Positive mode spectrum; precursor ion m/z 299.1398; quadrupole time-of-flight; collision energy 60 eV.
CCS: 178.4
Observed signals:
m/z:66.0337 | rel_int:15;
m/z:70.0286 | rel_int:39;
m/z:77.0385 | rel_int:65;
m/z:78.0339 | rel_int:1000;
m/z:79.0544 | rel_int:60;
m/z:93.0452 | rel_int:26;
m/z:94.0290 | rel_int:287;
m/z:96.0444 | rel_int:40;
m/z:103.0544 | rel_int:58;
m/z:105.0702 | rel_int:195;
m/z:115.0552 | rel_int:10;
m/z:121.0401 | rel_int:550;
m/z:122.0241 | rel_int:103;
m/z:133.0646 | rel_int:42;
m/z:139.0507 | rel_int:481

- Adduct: [M+H]+
- What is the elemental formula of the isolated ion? C17H19N2O3+
- what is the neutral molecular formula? C17H18N2O3
- Anyone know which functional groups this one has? amide; benzene ring; pyridine
- Identify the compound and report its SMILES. CCOc1ccc(C(=O)NC2CCOc3ccccc32)cn1
